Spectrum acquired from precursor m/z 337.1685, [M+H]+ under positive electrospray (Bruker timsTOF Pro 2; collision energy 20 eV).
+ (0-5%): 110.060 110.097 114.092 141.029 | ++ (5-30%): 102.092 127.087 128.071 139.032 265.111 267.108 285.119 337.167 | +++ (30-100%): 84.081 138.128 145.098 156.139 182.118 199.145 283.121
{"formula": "C18H25ClN2O2", "smiles": "CC(NC(=O)N1CCC(OCC2CC2)CC1)c1cccc(Cl)c1"}
